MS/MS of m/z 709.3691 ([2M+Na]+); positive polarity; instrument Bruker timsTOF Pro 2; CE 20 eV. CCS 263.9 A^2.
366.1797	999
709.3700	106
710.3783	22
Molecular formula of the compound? C19H25N3O3. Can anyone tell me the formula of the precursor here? C38H50N6NaO6+. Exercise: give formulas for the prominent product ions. 366.1797 C19H25N3NaO3+.
